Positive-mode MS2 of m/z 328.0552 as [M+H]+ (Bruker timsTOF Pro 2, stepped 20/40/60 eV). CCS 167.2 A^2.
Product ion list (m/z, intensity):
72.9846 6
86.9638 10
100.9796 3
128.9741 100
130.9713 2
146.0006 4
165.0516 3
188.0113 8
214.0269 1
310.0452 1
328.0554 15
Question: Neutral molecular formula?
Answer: C15H12ClF2NO3
Question: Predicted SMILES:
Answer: O=C(c1ccoc1Cl)N1CC(O)CC1c1ccc(F)c(F)c1
